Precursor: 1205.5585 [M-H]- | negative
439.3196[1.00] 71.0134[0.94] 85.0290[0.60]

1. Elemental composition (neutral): C57H90O27
2. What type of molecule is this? Terpene glycosides
3. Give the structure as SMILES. C12(C(=O)OC3OCC(O)C(O)C3OC3OC(C)C(OC4OCC(O)C(O)C4O)C(O)C3O)CCC(C)(C)CC1C1=CCC3C4(C)CC(O)C(OC5OC(CO)C(O)C(O)C5OC5OCC(O)C(O)C5O)C(C)(C(=O)O)C4CCC3(C)C1(C)CC2
4. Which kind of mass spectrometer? Orbitrap ID-X
5. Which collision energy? 60% (normalized)
